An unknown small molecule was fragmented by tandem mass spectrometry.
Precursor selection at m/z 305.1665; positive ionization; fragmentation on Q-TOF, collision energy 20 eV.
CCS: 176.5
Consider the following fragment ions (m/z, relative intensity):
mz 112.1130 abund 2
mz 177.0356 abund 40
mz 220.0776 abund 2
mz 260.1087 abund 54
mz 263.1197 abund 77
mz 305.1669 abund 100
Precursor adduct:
[M+H]+
List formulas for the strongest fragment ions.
263.1197 C14H16FN2O2+; 260.1087 C15H15FNO2+; 177.0356 C10H6FO2+
Which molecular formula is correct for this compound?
C17H21FN2O2
Rings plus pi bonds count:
8
Inferred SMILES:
Cc1c(C(=O)N2CC(C)C(N(C)C)C2)oc2c(F)cccc12
Best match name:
1-(7-fluoro-3-methyl-1-benzofuran-2-carbonyl)-N,N,4-trimethylpyrrolidin-3-amine
